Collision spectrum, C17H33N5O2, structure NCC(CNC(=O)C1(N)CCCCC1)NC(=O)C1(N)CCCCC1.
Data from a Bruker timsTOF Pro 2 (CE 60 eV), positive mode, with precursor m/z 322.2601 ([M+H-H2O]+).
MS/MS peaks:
strong (>30%): 98.0974 126.0663
medium (5-30%): 128.0826 84.0449 138.0546 81.0697
weak (<5%): 96.0572 124.0884
CCS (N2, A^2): 184.4
